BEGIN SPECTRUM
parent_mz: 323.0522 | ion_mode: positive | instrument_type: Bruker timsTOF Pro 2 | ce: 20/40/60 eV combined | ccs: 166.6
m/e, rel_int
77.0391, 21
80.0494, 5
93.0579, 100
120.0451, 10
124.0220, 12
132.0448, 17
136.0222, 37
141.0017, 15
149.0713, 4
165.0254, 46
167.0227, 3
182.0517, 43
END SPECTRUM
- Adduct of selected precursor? [M+H]+
- State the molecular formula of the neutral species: C14H14N2O3S2
- Identify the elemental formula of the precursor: C14H15N2O3S2+
- Annotate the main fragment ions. 182.0517 C8H10N2OS+; 165.0254 C8H7NOS+; 141.0017 C6H5O2S+; 136.0222 C7H6NS+; 124.0220 C6H6NS+; 93.0579 C6H7N+; 77.0391 C6H5+
- Assign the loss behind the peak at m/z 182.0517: C6H5O2S
- Annotated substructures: amide; aniline nitrogen; sulfonamide; thioether; benzene ring
- Write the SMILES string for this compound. NC(=O)CSc1ccccc1NS(=O)(=O)c1ccccc1
